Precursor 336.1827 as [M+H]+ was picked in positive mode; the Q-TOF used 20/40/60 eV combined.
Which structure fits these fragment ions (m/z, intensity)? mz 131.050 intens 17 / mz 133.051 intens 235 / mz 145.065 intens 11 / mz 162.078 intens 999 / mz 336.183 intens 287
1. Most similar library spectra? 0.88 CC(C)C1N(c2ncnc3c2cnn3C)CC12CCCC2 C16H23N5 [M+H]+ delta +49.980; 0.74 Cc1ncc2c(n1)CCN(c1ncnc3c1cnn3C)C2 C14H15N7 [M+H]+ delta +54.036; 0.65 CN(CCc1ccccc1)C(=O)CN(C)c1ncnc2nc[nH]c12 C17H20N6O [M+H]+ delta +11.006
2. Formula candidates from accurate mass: C19H21N5O (+2.4 ppm), C11H22F5N5O (+2.9 ppm), C15H29NO5S (-3.6 ppm), C17H31Cl2NO (-8.5 ppm); 26 CHNOPSFCl formulas within 10 ppm
3. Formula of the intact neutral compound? C19H21N5O
4. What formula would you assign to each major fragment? 162.078 C7H8N5+; 133.051 C6H5N4+
5. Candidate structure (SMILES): CCOc1ccccc1C1=CCN(c2ncnc3c2cnn3C)CC1
